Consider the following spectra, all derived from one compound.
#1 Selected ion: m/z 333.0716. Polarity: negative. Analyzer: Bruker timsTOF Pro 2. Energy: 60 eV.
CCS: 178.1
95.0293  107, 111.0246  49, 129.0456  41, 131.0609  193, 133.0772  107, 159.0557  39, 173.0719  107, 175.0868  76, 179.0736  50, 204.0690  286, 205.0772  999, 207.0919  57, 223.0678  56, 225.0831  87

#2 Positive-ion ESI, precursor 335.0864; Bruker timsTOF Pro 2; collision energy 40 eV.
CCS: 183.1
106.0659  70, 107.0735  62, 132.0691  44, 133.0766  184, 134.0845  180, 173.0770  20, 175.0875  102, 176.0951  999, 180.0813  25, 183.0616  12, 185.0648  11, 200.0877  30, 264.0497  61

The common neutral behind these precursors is 334.0789 from 333.0716 as [M-H]-, 334.0791 from 335.0864 as [M+H]+.
{"formula": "C16H15FN2O3S", "fragments": "from the [M-H]- precursor, 175.0868 C10H11N2O-, 173.0719 C10H9N2O-, 133.0772 C8H9N2-, 131.0609 C8H7N2-, 129.0456 C8H5N2-", "smiles": "CC(=O)N1Cc2ccc(NS(=O)(=O)c3ccccc3F)cc2C1"}
